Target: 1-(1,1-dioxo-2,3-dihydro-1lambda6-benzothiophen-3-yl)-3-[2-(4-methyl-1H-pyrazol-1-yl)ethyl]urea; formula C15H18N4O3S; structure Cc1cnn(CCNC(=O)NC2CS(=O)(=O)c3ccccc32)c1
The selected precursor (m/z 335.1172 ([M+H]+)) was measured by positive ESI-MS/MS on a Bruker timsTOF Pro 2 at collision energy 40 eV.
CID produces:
Mass	Relative intensity	Annotation
152.0825	100	C7H10N3O+
109.0766	39	C6H9N2+
87.0561	18	C3H7N2O+
83.0612	13	C4H7N2+
167.0170	9	C8H7O2S+
253.0647	5	C11H13N2O3S+
103.0549	5	C8H7+
126.1032	4	C6H12N3+
70.0295	3	C3H4NO+
Ion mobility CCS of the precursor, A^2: 177.2
